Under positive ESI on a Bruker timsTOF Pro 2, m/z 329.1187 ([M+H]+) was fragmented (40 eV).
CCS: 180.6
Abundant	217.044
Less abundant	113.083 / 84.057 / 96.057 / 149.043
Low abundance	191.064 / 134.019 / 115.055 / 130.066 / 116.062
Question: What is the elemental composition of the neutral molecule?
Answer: C15H16N6OS
Question: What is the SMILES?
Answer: Cc1ccccc1-c1cnc(NC(=O)NCc2ncnn2C)s1
